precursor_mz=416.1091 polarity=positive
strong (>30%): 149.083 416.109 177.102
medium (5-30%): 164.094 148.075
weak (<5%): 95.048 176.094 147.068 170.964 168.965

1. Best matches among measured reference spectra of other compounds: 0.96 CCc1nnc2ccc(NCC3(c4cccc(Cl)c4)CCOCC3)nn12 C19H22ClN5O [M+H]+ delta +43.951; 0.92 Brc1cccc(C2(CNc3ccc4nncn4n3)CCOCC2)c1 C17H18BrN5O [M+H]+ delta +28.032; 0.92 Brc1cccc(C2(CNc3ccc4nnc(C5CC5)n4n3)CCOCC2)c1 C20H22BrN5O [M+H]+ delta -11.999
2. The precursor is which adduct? [M+H]+
3. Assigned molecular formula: C19H22BrN5O
4. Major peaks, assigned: 164.094 C7H10N5+; 149.083 C7H9N4+; 95.048 C6H7O+
5. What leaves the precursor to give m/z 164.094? C12H13BrO
6. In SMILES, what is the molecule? CCc1nnc2ccc(NCC3(c4cccc(Br)c4)CCOCC3)nn12
7. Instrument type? Bruker timsTOF Pro 2
8. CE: 40 eV
9. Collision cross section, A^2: 188.7
